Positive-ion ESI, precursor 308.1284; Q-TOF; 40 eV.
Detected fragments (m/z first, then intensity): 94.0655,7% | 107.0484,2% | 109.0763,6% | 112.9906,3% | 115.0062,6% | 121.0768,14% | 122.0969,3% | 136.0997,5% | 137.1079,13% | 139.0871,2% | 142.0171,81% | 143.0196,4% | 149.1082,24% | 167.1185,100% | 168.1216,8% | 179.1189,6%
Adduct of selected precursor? [M+H]+
Formula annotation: C14H18ClN5O
Please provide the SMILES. CCn1cc(C2OCCC2CNc2ncc(Cl)cn2)cn1
